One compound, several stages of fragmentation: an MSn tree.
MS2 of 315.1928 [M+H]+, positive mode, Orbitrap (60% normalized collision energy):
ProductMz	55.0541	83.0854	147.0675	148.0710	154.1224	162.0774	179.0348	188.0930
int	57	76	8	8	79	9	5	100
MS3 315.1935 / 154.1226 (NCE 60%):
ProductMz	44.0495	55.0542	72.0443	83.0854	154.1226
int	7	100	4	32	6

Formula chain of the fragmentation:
C16H23N6O+, minus C7H7N5 gives C9H16NO+
Best-fit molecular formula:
C16H22N6O
Enter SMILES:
N(CCNc1ccc(-n2cccn2)nn1)C(=O)C1CCCCC1
